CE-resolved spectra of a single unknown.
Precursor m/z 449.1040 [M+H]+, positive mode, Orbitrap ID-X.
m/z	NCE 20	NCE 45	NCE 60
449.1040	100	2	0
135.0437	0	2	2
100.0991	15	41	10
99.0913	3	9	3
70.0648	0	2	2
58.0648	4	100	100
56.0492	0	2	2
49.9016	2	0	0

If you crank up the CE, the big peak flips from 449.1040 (C20H22ClN4O4S+) to 58.0648 (C3H8N+).
{"fragments": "100.0991 C5H12N2+; 58.0648 C3H8N+", "formula": "C20H21ClN4O4S", "smiles": "COc1ccc(-c2nnc(-c3cc(S(=O)(=O)N4CCN(C)CC4)ccc3Cl)o2)cc1", "name": "1-{4-CHLORO-3-[5-(4-METHOXYPHENYL)-1,3,4-OXADIAZOL-2-YL]BENZENESULFONYL}-4-METHYLPIPERAZINE"}
